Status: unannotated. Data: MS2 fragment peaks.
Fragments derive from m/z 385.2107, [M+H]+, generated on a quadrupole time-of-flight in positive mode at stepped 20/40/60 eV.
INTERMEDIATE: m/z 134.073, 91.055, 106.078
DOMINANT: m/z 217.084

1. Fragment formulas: 217.084 C11H12F3O+, 106.078 C8H10+, 91.055 C7H7+
2. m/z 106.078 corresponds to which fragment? C8H10+
3. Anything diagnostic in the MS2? 91.055 = benzyl/tropylium
4. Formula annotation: C20H27F3N2O2
5. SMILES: Cc1cc(CN(C)C(=O)C2(N)CC3(CCC3)C2)cc(C)c1OCC(F)(F)F
